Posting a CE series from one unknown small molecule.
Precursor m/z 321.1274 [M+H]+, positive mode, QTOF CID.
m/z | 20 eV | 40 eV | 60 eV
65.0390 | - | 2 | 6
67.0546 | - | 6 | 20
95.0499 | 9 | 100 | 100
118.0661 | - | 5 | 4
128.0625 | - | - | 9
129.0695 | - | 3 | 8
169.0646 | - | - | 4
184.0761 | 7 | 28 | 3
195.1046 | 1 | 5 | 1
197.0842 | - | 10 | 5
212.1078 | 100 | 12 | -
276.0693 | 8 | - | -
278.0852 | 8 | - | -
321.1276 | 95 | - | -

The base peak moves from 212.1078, C14H14NO+, at the lowest energy to 95.0499, C6H7O+, at the highest.
{"fragments": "212.1078 C14H14NO+, 184.0761 C12H10NO+, 95.0499 C6H7O+, 67.0546 C5H7+", "formula": "C16H20N2O3S", "smiles": "CN(C)S(=O)(=O)c1ccc2c(c1)N(C(=O)C1=CCCC1)CC2"}
